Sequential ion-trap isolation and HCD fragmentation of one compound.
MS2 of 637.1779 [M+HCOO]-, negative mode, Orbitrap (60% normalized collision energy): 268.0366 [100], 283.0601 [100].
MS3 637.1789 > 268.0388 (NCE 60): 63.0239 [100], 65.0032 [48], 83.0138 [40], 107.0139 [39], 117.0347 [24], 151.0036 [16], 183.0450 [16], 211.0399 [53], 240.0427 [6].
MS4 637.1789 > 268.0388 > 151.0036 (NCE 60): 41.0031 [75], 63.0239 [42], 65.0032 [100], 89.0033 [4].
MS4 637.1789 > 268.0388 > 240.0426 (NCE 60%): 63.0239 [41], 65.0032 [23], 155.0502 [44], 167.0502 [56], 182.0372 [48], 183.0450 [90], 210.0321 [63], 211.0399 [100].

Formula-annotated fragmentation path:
C29H33O16- -(C14H25O11)-> C15H8O5- -(CO)-> C14H8O4-
Question: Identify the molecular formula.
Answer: C28H32O14
Question: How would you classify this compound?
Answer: Phenylpropanoids and polyketides > Flavonoids
Question: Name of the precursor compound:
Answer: Linarin
Question: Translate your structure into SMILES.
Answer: COc1ccc(-c2cc(=O)c3c(O)cc(OC4OC(COC5OC(C)C(O)C(O)C5O)C(O)C(O)C4O)cc3o2)cc1
Question: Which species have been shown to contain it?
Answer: Buddleja officinalis, Cirsium japonicum, Chrysanthemum x morifolium and 29 more
